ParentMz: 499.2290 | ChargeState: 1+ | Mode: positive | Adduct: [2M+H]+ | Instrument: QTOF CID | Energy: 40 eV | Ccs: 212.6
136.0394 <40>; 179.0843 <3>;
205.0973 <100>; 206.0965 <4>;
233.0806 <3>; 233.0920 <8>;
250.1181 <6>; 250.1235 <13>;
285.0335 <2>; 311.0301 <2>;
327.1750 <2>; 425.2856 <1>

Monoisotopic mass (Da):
249.1113
MolecularFormula:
C12H15N3O3
What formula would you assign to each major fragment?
233.0920 C12H13N2O3+; 205.0973 C11H13N2O2+; 136.0394 C7H6NO2+
Q: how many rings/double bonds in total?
7
Contained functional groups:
amide; pyridine; pyrrolidine
Molecular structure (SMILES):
Cc1cc(C(=O)N2CCCC2C(N)=O)cc(O)n1
